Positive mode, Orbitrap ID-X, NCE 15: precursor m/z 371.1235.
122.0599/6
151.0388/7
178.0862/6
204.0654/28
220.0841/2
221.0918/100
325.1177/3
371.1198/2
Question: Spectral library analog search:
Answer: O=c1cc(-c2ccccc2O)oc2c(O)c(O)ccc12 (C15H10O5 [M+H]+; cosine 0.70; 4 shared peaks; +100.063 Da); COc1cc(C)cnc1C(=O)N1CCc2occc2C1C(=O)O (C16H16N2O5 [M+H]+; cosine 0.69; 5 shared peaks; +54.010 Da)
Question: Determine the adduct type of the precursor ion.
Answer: [M+H]+
Question: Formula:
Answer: C19H18N2O6
Question: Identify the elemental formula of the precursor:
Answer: C19H19N2O6+
Question: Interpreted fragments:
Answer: 221.0918 C11H13N2O3+, 204.0654 C11H10NO3+, 151.0388 C8H7O3+
Question: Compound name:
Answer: (2R)-(((4,7-dimethoxy-1H-indol-2-yl)carbonyl)amino)(4-hydroxyphenyl)ethanoic acid
Question: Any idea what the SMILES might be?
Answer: COc1ccc(OC)c2[nH]c(C(=O)NC(C(=O)O)c3ccc(O)cc3)cc12
